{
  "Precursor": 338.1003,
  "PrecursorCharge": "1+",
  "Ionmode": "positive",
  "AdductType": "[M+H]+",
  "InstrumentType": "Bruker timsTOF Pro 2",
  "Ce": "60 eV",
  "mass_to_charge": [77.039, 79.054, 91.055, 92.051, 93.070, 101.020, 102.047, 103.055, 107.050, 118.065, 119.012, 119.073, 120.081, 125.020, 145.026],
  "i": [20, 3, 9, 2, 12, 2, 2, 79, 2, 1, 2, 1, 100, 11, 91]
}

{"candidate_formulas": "C17H14F3NO3 (+1.3 ppm), C13H24NO3PS2 (-1.5 ppm), C13H16N5O4P (-2.9 ppm), C11H15F3N5O2P (+4.4 ppm), C7H22Cl2N7O2P (-5.8 ppm); 82 CHNOPSFCl formulas within 10 ppm", "formula": "C17H14F3NO3", "precursor_ion": "C17H15F3NO3+", "fragments": "145.026 C7H4F3+, 125.020 C7H3F2+, 77.039 C6H5+", "smiles": "O=C(Cc1cc(F)c(F)cc1F)NC(Cc1ccccc1)C(=O)O", "name": "(2R)-3-phenyl-2-[2-(2,4,5-trifluorophenyl)acetamido]propanoic acid"}
